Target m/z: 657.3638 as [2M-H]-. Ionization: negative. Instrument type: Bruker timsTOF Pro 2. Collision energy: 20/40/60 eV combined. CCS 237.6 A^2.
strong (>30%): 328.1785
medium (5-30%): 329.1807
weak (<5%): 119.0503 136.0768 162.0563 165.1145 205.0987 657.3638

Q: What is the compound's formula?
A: C17H23N5O2
Q: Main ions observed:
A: 328.1785 C17H22N5O2-; 162.0563 C9H8NO2-; 136.0768 C8H10NO-
Q: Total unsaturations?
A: 9
Q: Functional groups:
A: phenol; urea; benzene ring
Q: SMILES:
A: CC(NC(=O)NC(C)c1nnc2n1CCCC2)c1cccc(O)c1
Q: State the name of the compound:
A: 1-[(1S)-1-(3-hydroxyphenyl)ethyl]-3-(1-{5H,6H,7H,8H-[1,2,4]triazolo[4,3-a]pyridin-3-yl}ethyl)urea
